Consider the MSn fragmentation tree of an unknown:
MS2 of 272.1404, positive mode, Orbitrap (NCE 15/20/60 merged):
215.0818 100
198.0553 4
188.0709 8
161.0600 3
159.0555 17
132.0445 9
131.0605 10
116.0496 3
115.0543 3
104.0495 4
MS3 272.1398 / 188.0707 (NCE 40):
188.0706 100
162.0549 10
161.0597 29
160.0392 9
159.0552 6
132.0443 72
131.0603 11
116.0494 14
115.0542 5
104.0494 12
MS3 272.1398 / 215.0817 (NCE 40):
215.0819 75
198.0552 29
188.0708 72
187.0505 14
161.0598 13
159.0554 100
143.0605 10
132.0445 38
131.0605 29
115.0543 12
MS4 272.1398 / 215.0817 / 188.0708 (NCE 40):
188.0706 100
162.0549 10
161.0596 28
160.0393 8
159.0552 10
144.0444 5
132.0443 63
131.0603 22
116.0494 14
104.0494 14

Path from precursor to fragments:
C15H18N3O2+, minus C3H7N gives C12H11N2O2+, minus CHN gives C11H10NO2+
Question: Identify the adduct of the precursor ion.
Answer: [M+H]+
Question: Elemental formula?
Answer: C15H17N3O2
Question: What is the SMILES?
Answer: c1cc2c(cc1-c1[nH]ncc1CNC1CC1)OCCO2
